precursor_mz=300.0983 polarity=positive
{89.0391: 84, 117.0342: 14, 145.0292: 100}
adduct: [M+H]+
formula: C15H13N3O4
precursor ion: C15H14N3O4+
groups: amide; benzene ring; morpholine; furan
smiles: O=C(c1coc2ccccc12)N1CCOCC1c1ncon1
instrument: Bruker timsTOF Pro 2
collision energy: 60 eV
ccs: 163.4
